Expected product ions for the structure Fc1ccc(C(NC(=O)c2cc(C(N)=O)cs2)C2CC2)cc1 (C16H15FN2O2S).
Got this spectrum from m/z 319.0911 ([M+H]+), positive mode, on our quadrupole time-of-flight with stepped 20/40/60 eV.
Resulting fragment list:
70.0270 = 7, 83.0273 = 4, 86.0050 = 3, 101.0396 = 5, 101.0594 = 5, 109.0283 = 7, 109.0428 = 10, 109.0469 = 18, 115.0534 = 10 = C9H7+, 121.0117 = 8, 134.0515 = 4, 134.0611 = 4, 139.0210 = 4, 146.0553 = 3, 147.0580 = 5, 149.0748 = 17, 149.0783 = 30, 153.9954 = 100 = C6H4NO2S+, 187.0857 = 4
